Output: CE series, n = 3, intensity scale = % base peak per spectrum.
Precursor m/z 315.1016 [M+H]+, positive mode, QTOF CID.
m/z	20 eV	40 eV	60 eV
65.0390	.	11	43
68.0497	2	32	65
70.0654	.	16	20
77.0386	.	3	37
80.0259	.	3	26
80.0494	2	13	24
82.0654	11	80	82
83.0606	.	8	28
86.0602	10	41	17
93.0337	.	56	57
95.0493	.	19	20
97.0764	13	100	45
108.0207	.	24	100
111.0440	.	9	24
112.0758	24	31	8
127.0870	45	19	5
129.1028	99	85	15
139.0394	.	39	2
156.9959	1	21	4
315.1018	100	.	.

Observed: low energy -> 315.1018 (C13H19N2O5S+) base peak; high energy -> 108.0207 (C6H4O2+) base peak.
Exercise: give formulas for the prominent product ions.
156.9959 C6H5O3S+; 129.1028 C6H13N2O+; 127.0870 C6H11N2O+; 112.0758 C6H10NO+; 111.0440 C6H7O2+; 108.0207 C6H4O2+; 97.0764 C5H9N2+; 95.0493 C6H7O+
Elemental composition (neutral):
C13H18N2O5S
Please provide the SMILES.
COc1cccc(O)c1S(=O)(=O)N1CC(NC2COC2)C1
